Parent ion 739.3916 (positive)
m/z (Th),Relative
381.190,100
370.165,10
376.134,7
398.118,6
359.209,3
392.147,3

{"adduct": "[2M+Na]+", "formula": "C19H26N4O3", "instrument": "Bruker timsTOF Pro 2", "collision_energy": "20 eV", "ccs": "272.1"}
